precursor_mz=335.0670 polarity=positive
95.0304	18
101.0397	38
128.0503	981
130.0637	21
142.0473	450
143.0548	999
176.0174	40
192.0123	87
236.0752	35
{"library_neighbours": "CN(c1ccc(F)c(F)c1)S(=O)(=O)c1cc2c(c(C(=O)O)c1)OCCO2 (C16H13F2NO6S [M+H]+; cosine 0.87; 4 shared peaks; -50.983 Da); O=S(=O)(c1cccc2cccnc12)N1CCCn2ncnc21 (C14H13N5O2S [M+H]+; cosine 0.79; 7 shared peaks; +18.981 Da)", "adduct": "[M+H]+", "formula": "C16H12F2N2O2S", "fragments": "192.0123 C9H6NO2S+; 142.0473 C7H6F2N+", "groups": "aniline nitrogen, sulfonamide, benzene ring, pyridine, aryl fluoride", "smiles": "CN(c1cc(F)ccc1F)S(=O)(=O)c1cccc2cccnc12", "instrument": "Bruker timsTOF Pro 2", "collision_energy": "40 eV", "ccs": "164.1"}
